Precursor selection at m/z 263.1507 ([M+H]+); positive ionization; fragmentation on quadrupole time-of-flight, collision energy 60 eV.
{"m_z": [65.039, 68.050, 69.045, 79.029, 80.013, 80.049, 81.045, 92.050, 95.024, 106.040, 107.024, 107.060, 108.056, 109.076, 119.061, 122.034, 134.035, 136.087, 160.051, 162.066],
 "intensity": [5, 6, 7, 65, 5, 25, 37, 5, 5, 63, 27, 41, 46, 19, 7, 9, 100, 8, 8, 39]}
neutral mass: 262.1430
fragments: 134.035 C6H4N3O+; 108.056 C5H6N3+; 107.060 C6H7N2+; 106.040 C5H4N3+; 79.029 C4H3N2+
formula: C13H18N4O2
smiles: O=C(NCC1(CO)CC1)Nc1cnc(C2CC2)nc1
name: 1-(2-cyclopropylpyrimidin-5-yl)-3-{[1-(hydroxymethyl)cyclopropyl]methyl}urea
